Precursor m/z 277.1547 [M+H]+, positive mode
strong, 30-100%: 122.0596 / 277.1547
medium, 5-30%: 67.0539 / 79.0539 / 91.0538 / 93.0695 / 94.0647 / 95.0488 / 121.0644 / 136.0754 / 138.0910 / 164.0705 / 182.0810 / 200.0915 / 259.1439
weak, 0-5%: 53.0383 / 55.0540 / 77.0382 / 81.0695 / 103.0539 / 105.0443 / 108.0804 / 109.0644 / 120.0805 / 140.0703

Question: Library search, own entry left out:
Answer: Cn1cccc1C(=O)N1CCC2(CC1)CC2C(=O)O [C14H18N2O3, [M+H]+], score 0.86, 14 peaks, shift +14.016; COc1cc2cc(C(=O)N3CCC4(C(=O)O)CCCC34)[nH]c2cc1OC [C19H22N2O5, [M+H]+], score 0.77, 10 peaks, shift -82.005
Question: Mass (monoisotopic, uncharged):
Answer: 276.1474
Question: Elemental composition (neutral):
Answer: C15H20N2O3
Question: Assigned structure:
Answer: Cc1cc(C(=O)N2CCC3(CC2)CC3C(=O)O)c(C)[nH]1
Question: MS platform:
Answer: Orbitrap ID-X
Question: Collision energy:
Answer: stepped or merged NCE 20/30/60
